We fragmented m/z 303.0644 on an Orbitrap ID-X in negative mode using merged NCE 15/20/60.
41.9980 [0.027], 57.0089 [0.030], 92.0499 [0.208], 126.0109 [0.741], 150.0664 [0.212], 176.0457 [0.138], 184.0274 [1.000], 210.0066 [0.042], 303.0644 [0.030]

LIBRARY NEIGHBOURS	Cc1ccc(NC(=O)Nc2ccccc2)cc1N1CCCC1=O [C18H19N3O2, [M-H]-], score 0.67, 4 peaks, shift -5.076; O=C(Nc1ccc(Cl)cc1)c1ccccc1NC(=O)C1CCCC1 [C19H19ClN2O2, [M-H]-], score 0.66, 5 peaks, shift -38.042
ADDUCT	[M-H]-
CANDIDATE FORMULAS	C10H11F3N6S (-0.4 ppm), C14H13ClN4O2 (-3.4 ppm), C8H18Cl2N4O4 (+3.8 ppm), C7H12F4N6OS (-4.2 ppm); 36 CHNOPSFCl formulas within 5 ppm
FORMULA	C14H13ClN4O2
SMILES	O=C(NNC(=O)Nc1ccc(Cl)cc1)Nc1ccccc1
NAME	N-(4-chlorophenyl)-N'-phenylhydrazine-1,2-dicarboxamide
